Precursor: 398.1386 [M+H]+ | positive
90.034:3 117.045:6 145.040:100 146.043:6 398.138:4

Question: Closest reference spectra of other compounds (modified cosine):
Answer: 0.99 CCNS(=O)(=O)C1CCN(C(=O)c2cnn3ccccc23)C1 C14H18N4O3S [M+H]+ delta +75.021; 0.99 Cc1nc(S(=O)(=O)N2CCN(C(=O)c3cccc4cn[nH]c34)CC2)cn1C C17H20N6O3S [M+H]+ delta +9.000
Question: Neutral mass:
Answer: 397.1306
Question: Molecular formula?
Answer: C20H20ClN5O2
Question: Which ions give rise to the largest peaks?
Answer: 145.040 C8H5N2O+, 117.045 C7H5N2+, 90.034 C6H4N+
Question: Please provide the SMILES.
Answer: O=C(CN1CCN(C(=O)c2cnn3ccccc23)CC1)Nc1ccccc1Cl
Question: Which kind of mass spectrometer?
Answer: Bruker timsTOF Pro 2
Question: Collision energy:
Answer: stepped 20/40/60 eV
Question: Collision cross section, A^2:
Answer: 202.6
